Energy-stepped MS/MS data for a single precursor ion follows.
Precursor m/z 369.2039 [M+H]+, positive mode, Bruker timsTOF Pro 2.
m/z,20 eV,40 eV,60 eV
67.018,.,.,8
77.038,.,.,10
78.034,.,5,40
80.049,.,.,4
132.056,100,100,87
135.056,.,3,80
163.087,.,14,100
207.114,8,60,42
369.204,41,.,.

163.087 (C9H11N2O+) becomes the base peak at high energy, while 132.056 (C7H6N3+) holds that role at low energy.
1. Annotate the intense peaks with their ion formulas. 207.114 C11H15N2O2+, 163.087 C9H11N2O+, 135.056 C7H7N2O+, 132.056 C7H6N3+, 78.034 C5H4N+
2. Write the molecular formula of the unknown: C19H24N6O2
3. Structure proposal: c1(CN(C)C(=O)c2nn(CC)c3c2CC(C)OC3C)nnc2ccccn12
